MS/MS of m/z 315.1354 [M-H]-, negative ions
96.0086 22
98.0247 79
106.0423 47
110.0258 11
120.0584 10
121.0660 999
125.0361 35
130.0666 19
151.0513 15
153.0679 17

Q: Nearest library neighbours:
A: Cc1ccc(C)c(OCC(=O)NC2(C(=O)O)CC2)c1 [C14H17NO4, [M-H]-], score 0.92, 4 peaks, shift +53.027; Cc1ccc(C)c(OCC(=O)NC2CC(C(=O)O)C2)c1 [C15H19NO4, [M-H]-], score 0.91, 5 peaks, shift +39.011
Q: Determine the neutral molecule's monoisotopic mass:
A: 316.1423
Q: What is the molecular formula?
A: C17H20N2O4
Q: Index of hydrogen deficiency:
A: 9
Q: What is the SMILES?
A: Cc1ccc(C)c(OCC(=O)N(C2CC2)C2CC(=O)NC2=O)c1
Q: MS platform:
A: Bruker timsTOF Pro 2
Q: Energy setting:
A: 60 eV
Q: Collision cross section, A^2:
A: 177.3
